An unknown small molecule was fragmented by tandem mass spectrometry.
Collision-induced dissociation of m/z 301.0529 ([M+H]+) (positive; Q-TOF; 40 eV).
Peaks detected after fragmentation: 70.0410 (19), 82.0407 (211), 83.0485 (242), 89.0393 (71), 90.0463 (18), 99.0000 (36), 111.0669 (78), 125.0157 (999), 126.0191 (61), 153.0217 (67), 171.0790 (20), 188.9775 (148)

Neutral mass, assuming [M+H]+: 301.0529 - 1.0073 = 300.0456 Da.
Accurate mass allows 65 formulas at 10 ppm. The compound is C11H13ClN4O2S (+2.8 ppm, 7 rings plus double bonds).
Key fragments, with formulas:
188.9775 C7H6ClO2S+, loss of C4H8N4
125.0157 C7H6Cl+, loss of C4H8N4O2S; chlorobenzyl
111.0669 C4H7N4+, loss of C7H7ClO2S
89.0393 C7H5+, loss of C4H9ClN4O2S
82.0407 C3H4N3+, loss of C8H10ClNO2S
We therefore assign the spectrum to O=S(=O)(c1cccc(C)c1Cl)N(C)Cc1nnc[nH]1, a compound of formula C11H13ClN4O2S.
